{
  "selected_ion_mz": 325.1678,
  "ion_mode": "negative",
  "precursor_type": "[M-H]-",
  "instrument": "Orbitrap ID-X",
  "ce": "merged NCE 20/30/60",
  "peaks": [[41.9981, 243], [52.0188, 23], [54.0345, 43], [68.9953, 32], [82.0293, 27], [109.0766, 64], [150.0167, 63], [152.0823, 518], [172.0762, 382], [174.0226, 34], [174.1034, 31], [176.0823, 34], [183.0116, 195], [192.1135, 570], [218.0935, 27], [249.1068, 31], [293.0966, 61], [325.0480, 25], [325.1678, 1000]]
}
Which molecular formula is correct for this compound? C18H22N4O2. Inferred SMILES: n1(C)cc(C(=O)NC2CCC(=O)NC2c2ccccc2)c(CC)n1.
